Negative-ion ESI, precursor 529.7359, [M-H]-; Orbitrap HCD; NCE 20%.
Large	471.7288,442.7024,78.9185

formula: C11H9Br4N3O2
smiles: CN(C)c1nc2c(Br)c(Br)c(Br)c(Br)c2n1CC(=O)O
name: TMCB
